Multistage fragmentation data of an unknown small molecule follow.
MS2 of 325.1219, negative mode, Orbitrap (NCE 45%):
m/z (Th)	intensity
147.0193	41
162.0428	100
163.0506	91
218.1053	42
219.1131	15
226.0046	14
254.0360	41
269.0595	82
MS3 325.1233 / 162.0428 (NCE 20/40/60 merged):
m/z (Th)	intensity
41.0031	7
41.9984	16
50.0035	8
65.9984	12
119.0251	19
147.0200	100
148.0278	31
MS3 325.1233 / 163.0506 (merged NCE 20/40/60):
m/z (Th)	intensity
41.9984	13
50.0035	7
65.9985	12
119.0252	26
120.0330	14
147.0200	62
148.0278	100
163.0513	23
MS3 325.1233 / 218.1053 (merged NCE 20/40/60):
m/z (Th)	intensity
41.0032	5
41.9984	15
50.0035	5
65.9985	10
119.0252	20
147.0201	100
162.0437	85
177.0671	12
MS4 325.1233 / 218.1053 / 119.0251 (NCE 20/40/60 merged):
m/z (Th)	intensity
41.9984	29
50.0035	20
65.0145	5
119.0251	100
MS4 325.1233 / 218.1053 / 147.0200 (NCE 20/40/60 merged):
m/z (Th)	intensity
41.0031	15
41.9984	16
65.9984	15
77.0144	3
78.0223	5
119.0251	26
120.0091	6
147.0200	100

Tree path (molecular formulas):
C15H21N2O4S-, minus C7H15O2S gives C8H6N2O2-
C15H21N2O4S-, minus C7H14O2S gives C8H7N2O2-
C15H21N2O4S-, minus C3H7O2S gives C12H14N2O2-
adduct	[M-H]-
formula	C15H22N2O4S
smiles	CC(C)S(=O)(=O)Nc1ccc2c(c1)OCC(C)(C)C(=O)N2C
